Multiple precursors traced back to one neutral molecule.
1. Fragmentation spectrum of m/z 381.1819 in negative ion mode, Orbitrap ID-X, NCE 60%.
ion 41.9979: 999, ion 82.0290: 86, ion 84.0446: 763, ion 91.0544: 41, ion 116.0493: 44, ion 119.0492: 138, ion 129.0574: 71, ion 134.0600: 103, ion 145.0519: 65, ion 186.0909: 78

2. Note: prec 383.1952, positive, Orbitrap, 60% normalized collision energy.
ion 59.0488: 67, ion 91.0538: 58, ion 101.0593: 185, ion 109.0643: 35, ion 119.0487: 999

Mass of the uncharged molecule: 382.1892 from 381.1819 as [M-H]-; 382.1879 from 383.1952 as [M+H]+.
Question: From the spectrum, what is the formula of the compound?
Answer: C22H26N2O4
Question: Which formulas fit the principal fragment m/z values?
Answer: from the [M+H]+ precursor, 119.0487 C8H7O+; 101.0593 C5H9O2+; 91.0538 C7H7+; 59.0488 C3H7O+
Question: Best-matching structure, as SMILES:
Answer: COC(=O)CCCNC(=O)C(Cc1ccccc1)NC(=O)c1ccc(C)cc1
